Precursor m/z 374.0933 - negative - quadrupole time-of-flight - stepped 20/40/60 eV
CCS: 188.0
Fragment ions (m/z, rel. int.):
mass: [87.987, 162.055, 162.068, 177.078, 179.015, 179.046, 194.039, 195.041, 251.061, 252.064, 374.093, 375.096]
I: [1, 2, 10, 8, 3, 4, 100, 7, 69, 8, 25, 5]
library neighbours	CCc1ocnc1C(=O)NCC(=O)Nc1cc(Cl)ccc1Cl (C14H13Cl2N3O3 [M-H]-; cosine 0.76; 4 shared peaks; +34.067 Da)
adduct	[M-H]-
formula	C16H17N5O4S
name	1-[(furan-2-yl)methyl]-3-(2-{[4-methyl-5-(2-methylfuran-3-yl)-4H-1,2,4-triazol-3-yl]sulfanyl}acetyl)urea
smiles	Cc1occc1-c1nnc(SCC(=O)NC(=O)NCc2ccco2)n1C
